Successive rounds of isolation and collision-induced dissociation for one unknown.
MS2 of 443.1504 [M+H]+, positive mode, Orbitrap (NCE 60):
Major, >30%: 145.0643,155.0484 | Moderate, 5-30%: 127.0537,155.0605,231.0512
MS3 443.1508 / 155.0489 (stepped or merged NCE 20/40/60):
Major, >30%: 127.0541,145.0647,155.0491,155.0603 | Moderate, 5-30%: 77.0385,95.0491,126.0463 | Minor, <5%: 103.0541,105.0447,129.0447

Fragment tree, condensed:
C28H19N4O2+, minus C17H12N4O gives C11H7O+
Formula: C28H18N4O2
Smiles: c1c(-c2ccccc2)n2c(C(=O)c3ccc4ccccc4c3)nn(-c3ccccc3)c2nc1=O
